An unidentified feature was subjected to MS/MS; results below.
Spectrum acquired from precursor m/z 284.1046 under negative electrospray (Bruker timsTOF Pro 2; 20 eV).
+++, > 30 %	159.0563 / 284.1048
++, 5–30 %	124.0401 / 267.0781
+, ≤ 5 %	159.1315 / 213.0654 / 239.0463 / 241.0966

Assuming [M-H]-, what neutral mass results? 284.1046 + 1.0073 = 285.1119 Da.
Exam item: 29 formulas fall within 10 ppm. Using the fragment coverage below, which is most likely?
C15H15N3O3 +1.9 ppm, 99%
C10H16ClN7O +4.9 ppm, 99%
C9H16N7O2P +5.5 ppm, 99%
Candidate C15H15N3O3 preferred (+1.9 ppm, RDBE 10); candidates such as C10H16ClN7O achieve the same coverage only with more heteroatom kinds.
My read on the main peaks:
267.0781 C15H11N2O3-, loss of ammonia (H3N)
159.0563 C9H7N2O-, loss of C6H7NO2
124.0401 C6H6NO2-, loss of C9H8N2O
Fragment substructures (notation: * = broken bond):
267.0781 *C(=O)C1CCC1C(=O)Nc1cc(-c2ccccc2)on1
159.0563 *Nc1cc(-c2ccccc2)on1
124.0401 *C(=O)C1CCC1C(N)=O
Result: N1-(5-phenyl-1,2-oxazol-3-yl)cyclobutane-1,2-dicarboxamide | C15H15N3O3 | NC(=O)C1CCC1C(=O)Nc1cc(-c2ccccc2)on1
